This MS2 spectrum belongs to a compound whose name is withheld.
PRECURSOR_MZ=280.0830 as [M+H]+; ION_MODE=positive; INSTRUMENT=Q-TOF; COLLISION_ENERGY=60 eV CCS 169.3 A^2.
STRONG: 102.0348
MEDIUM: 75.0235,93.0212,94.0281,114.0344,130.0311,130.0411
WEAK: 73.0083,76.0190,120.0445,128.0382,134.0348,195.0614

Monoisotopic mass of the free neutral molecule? 279.0756
What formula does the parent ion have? C14H10N5O2+
What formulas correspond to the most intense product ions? 130.0311 C8H4NO+, 102.0348 C7H4N+, 75.0235 C6H3+
What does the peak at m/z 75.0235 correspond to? C6H3+
Anyone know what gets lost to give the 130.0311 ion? C6H6N4O
Suggest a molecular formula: C14H9N5O2
Calculate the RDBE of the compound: 13
What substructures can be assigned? amide; nitrile; benzene ring; furan
SMILES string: N#Cc1ccc(C(=O)Nc2nnc(-c3ccoc3)[nH]2)cc1
